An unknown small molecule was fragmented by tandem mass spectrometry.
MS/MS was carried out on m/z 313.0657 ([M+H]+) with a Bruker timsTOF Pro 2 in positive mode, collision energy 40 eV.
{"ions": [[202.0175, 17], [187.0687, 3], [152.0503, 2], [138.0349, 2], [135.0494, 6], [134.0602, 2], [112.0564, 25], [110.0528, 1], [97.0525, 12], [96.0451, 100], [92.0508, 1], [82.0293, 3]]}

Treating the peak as [M+H]+ leaves a neutral of 313.0657 - 1.0073 = 312.0584 Da.
Elemental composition C13H13FN2O4S (+1.3 ppm, RDBE 8), picked from 77 formulas within 10 ppm.
Peak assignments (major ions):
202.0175 C7H8NO4S+, loss of C6H6FN
112.0564 C6H7FN+, loss of C7H7NO4S
97.0525 C5H7NO+, loss of C8H7FNO3S
Substructure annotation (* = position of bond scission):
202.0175 *C(=O)CS(=O)(=O)Cc1cc(C)on1
112.0564 *Nc1ccccc1F
97.0525 *Cc1cc(C)on1
Conclusion: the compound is Cc1cc(CS(=O)(=O)CC(=O)Nc2ccccc2F)no1, formula C13H13FN2O4S.
